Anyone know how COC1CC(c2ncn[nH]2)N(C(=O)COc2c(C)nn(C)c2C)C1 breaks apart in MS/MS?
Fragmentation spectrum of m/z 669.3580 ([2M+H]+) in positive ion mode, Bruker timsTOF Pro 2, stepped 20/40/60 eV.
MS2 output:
Intense (>30%): 335.183 [C15H23N6O3+]. Moderate (5-30%): 123.093 [C7H11N2+], 125.073 [C6H9N2O+], 151.089.
